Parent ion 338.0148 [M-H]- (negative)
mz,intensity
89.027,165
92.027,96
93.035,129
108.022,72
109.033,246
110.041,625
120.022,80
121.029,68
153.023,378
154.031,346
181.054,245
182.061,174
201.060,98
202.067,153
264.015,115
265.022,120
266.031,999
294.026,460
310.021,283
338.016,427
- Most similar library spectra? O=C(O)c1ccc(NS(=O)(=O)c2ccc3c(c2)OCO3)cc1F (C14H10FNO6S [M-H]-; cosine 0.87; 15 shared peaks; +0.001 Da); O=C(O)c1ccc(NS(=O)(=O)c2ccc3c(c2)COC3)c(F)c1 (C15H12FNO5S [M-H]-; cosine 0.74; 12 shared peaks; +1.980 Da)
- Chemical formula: C14H10FNO6S
- Tentative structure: O=C(O)c1ccc(NS(=O)(=O)c2ccc3c(c2)OCO3)c(F)c1
- Record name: 4-(1,3-dioxaindane-5-sulfonamido)-3-fluorobenzoic acid
- MS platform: Bruker timsTOF Pro 2
- Collision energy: 40 eV
- CCS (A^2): 172.3
